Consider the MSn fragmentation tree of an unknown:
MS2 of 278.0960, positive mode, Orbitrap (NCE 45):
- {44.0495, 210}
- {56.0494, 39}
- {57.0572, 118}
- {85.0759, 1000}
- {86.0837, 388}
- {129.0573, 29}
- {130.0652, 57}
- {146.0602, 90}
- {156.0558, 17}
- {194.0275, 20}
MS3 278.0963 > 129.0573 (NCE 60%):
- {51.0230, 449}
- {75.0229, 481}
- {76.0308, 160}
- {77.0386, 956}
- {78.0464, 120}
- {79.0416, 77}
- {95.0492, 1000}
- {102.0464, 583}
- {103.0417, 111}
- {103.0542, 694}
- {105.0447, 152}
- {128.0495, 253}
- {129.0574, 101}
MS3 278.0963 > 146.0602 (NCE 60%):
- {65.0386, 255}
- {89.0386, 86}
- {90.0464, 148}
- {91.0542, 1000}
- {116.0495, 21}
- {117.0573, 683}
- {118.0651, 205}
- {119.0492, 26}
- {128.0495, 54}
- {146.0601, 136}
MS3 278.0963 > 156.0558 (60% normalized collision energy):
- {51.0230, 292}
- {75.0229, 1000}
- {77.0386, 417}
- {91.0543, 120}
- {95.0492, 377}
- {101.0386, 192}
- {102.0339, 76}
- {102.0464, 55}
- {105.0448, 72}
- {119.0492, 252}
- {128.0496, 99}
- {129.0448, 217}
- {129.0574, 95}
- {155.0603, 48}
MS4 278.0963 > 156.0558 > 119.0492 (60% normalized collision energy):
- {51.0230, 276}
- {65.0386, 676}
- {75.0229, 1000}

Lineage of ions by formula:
C13H16N3O2S+ -(C4H9N2O2S)-> C9H7N+
Which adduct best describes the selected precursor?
[M+H]+
What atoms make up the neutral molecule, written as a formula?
C13H15N3O2S
Molecular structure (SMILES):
O=S(=O)(c1cccc2cnccc12)N1CCNCC1
State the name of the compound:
C-1
